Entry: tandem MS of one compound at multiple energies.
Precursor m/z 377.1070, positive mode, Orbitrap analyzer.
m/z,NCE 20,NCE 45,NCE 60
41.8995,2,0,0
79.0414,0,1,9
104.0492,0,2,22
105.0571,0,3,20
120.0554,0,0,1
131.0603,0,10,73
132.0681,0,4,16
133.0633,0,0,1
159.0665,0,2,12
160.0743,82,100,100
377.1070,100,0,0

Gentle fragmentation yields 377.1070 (C20H17N4O2S+) as the main ion, while stronger fragmentation makes 160.0743 (C8H8N4+) the main ion.
Give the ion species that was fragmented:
[M+H]+
Which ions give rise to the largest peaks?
160.0743 C8H8N4+; 159.0665 C8H7N4+
Which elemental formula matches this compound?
C20H16N4O2S
Predicted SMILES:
O=S(=O)(Nc1cc(-c2cccnc2)[nH]n1)c1cccc(-c2ccccc2)c1
